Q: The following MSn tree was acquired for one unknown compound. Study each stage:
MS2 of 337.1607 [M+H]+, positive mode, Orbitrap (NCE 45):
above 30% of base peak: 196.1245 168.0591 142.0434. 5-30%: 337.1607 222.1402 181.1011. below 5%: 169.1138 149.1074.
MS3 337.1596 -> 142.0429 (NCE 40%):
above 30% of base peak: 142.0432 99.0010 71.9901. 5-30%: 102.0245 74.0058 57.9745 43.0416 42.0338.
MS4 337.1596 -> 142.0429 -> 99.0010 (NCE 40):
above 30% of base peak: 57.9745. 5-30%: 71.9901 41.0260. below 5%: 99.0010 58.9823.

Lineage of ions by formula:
C15H22FN6S+ -(C10H14FN3)-> C5H8N3S+ -(C2H5N)-> C3H3N2S+
Write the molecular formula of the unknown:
C15H21FN6S
SMILES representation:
Cc1nnc(N2CCN(c3ncnc(C(C)(C)C)c3F)CC2)s1
